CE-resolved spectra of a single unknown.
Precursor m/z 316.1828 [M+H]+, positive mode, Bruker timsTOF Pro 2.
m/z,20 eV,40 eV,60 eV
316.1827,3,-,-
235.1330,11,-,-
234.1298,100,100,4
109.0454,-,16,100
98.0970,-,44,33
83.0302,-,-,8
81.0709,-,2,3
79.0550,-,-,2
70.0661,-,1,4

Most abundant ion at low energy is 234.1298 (C14H17FNO+); at high energy it is 109.0454 (C7H6F+).
{"fragments": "234.1298 C14H17FNO+; 109.0454 C7H6F+; 98.0970 C6H12N+", "formula": "C18H22FN3O", "smiles": "Cc1cnn(CC2CCCCN2C(=O)Cc2cccc(F)c2)c1", "name": "2-(3-fluorophenyl)-1-{2-[(4-methyl-1H-pyrazol-1-yl)methyl]piperidin-1-yl}ethan-1-one"}
